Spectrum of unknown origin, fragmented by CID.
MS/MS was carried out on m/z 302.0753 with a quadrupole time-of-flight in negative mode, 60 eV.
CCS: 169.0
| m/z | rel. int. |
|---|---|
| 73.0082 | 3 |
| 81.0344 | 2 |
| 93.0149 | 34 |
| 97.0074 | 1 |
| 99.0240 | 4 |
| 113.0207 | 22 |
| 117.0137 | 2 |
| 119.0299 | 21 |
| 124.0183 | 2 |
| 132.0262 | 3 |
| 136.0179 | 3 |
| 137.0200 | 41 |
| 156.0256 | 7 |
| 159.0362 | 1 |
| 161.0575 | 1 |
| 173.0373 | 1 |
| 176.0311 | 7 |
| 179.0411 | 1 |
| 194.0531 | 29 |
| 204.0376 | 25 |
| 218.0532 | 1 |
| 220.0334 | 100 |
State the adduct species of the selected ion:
[M-H]-
Which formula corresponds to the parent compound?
C15H11F2N3O2
What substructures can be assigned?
amide, benzene ring, furan, pyrazole, aryl fluoride
Give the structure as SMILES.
Cc1occc1C(=O)Nc1cc(-c2c(F)cccc2F)[nH]n1
